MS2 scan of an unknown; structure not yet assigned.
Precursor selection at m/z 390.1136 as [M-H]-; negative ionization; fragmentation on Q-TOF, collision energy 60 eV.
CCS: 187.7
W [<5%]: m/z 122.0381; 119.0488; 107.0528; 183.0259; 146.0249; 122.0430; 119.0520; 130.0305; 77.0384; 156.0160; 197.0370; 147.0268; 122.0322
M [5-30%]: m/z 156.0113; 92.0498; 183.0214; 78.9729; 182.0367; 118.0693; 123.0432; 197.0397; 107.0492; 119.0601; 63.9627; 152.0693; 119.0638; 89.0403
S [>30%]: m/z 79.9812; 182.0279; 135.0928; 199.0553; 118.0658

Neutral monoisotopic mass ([M-H]-): 390.1136 + 1.0073 = 391.1209 Da
133 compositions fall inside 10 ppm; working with C18H21N3O5S (+1.8 ppm; RDBE 10).
My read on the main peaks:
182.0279 C8H8NO2S-, loss of C10H12N2O3
156.0113 C6H6NO2S-, loss of C12H14N2O3
135.0928 C8H11N2-, loss of C10H9NO5S
118.0658 C8H8N-, loss of C10H12N2O5S
79.9812 H2NO2S-, loss of C18H18N2O3
The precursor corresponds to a C18H21N3O5S species with structure CC(NC(=O)NCCc1ccc2c(c1)OCO2)c1cccc(S(N)(=O)=O)c1.
